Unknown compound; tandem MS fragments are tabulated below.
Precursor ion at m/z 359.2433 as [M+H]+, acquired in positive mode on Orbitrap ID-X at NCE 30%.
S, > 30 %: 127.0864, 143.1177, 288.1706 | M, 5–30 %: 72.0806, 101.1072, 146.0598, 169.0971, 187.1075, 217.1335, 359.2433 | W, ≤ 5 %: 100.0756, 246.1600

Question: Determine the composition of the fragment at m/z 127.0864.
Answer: C6H11N2O+
Question: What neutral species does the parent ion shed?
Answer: C4H9N (pyrrolidine) to 288.1706
Question: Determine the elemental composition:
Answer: C20H30N4O2
Question: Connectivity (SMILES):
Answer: CC(=O)N1CCCN(C(=O)NCC(c2ccccc2)N2CCCC2)CC1
